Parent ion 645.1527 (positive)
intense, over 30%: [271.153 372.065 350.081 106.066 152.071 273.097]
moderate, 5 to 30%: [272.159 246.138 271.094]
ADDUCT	[2M+H]+
FORMULA	C15H15ClN2O4
GROUPS	carboxylic acid, amide, benzene ring, aryl chloride
SMILES	c1ccccc1C(NC(=O)CCc1c(C)noc1Cl)C(=O)O
INSTRUMENT	Bruker timsTOF Pro 2
COLLISION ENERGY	40 eV
CCS	234.0
